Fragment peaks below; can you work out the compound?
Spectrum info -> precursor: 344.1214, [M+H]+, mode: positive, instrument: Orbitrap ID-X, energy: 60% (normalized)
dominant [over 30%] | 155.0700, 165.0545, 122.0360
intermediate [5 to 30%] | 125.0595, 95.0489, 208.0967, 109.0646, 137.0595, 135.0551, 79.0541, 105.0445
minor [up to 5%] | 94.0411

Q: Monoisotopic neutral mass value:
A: 343.1144
Q: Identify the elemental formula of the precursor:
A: C15H17F3N3O3+
Q: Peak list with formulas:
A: 208.0967 C11H14NO3+; 165.0545 C9H9O3+; 125.0595 C7H9O2+; 109.0646 C7H9O+; 95.0489 C6H7O+
Q: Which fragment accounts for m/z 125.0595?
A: C7H9O2+
Q: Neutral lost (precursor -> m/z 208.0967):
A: C4H3F3N2
Q: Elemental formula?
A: C15H16F3N3O3
Q: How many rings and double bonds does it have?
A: 8
Q: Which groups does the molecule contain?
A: amide, methoxy, benzene ring, pyrazole, trifluoromethyl
Q: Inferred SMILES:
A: FC(F)(F)c1ccn(CCNC(=O)c2cc(OC)cc(OC)c2)n1
